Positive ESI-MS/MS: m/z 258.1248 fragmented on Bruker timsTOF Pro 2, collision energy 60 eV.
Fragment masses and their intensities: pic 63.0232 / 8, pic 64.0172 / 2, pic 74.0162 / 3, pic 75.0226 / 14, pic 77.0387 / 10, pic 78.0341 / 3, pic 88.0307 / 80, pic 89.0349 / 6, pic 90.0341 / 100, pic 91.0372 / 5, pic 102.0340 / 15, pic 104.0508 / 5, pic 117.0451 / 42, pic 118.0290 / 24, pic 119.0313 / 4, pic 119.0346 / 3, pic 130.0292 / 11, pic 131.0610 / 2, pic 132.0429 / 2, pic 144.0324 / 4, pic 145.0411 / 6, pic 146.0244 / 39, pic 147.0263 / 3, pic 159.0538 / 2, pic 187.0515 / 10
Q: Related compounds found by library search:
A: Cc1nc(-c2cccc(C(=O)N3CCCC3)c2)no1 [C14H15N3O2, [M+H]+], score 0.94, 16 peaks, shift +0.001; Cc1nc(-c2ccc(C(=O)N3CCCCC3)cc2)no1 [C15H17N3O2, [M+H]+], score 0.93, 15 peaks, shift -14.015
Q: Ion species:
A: [M+H]+
Q: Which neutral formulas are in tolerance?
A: C14H15N3O2 (+4.3 ppm), C6H20ClN7S (-5.5 ppm), C11H19N3O2S (-8.8 ppm); 17 CHNOPSFCl formulas within 10 ppm
Q: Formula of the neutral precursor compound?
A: C14H15N3O2
Q: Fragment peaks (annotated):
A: 187.0515 C10H7N2O2+, 130.0292 C8H4NO+, 118.0290 C7H4NO+, 117.0451 C7H5N2+, 102.0340 C7H4N+, 90.0341 C6H4N+, 88.0307 C7H4+, 75.0226 C6H3+
Q: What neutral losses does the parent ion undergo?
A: C4H9N (pyrrolidine) to 187.0515
Q: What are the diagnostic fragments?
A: 77.0387 = phenyl
Q: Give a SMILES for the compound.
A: Cc1nc(-c2ccc(C(=O)N3CCCC3)cc2)no1
